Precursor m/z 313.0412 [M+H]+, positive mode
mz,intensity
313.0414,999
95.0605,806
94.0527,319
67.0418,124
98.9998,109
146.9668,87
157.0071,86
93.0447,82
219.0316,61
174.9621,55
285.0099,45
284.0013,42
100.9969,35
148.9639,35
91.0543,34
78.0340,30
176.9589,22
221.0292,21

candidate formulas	C13H13ClN2O3S (+1.2 ppm), C8H14Cl2N6OS (+4.0 ppm), C12H18Cl2O3S (-4.6 ppm), C14H14ClO4P (+6.7 ppm), C14H8N4O3S (+7.1 ppm); 91 CHNOPSFCl formulas within 10 ppm
formula	C13H13ClN2O3S
smiles	CCOc1ccc(Cl)cc1S(=O)(=O)Nc1ccncc1
instrument	Bruker timsTOF Pro 2
collision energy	stepped 20/40/60 eV
ccs	170.4
